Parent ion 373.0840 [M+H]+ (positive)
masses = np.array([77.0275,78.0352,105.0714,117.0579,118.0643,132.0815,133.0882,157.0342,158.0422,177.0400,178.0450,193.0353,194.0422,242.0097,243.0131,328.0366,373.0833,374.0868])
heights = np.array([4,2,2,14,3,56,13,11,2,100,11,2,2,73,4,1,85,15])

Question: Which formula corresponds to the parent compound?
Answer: C16H15F3N2O3S
Question: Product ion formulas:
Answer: 242.0097 C7H7F3NO3S+, 117.0579 C8H7N+
Question: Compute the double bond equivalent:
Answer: 9
Question: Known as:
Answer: 4-methyl-1-{[6-(2,2,2-trifluoroethoxy)pyridin-3-yl]sulfonyl}-2,3-dihydro-1H-indole
Question: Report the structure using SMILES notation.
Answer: Cc1cccc2c1CCN2S(=O)(=O)c1ccc(OCC(F)(F)F)nc1
Question: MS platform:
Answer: Bruker timsTOF Pro 2
Question: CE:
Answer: stepped 20/40/60 eV
Question: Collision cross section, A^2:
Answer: 180.4
